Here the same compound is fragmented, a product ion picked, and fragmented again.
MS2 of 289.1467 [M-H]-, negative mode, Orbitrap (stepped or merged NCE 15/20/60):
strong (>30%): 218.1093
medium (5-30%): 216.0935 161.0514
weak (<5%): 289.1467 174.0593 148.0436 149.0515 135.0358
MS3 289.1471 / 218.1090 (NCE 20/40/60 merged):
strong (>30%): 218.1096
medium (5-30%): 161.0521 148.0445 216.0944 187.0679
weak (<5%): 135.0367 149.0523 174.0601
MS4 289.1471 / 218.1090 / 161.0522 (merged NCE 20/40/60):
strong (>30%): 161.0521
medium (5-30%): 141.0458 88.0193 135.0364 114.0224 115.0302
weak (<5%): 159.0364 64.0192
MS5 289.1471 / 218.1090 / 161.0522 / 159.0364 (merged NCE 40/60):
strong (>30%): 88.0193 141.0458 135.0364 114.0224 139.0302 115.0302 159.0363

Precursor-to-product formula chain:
C15H18FN4O-, minus C3H5NO gives C12H13FN3-, minus C3H7N gives C9H6FN2-, minus H2 gives C9H4FN2-
1. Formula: C15H19FN4O
2. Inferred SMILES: CCNC(=O)N1CCC(c2nc3c(F)cccc3[nH]2)CC1
